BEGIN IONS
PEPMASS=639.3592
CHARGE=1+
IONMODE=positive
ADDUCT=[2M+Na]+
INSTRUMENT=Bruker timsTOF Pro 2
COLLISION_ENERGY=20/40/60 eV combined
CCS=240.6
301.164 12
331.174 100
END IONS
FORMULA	C15H24N4O3
